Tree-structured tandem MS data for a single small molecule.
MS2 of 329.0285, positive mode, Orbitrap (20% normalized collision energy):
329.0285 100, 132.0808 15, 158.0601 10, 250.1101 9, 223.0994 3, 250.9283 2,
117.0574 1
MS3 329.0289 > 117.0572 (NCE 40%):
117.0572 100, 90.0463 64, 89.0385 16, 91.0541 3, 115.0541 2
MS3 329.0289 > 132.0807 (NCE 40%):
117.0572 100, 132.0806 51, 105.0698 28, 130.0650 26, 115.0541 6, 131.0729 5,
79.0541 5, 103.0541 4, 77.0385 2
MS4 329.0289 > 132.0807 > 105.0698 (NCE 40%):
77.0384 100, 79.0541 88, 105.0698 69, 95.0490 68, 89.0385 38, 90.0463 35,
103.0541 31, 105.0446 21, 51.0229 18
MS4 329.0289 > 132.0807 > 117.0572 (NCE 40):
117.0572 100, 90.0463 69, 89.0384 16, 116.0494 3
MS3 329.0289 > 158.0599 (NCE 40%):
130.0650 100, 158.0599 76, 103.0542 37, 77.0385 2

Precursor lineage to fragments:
C16H14BrN2O+ -(C8H7BrNO)-> C8H7N+
C16H14BrN2O+ -(C7H4BrNO)-> C9H10N+ -(CHN)-> C8H9+
C16H14BrN2O+ -(C7H4BrNO)-> C9H10N+ -(CH3)-> C8H7N+
C16H14BrN2O+ -(C6H6BrN)-> C10H8NO+
adduct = [M+H]+
formula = C16H13BrN2O
smiles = Cc1ccc(C2C=NN(c3ccc(Br)cc3)C2=O)cc1
